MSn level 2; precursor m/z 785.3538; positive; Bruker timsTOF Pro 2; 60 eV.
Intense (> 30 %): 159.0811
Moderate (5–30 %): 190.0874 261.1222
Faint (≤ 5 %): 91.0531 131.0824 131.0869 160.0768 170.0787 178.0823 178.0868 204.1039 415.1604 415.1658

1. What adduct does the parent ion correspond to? [2M+H]+
2. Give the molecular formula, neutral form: C23H24N2O4
3. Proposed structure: c1(N2CCCC2=O)ccc(OCC(=O)NC(C)c2oc3ccccc3c2C)cc1
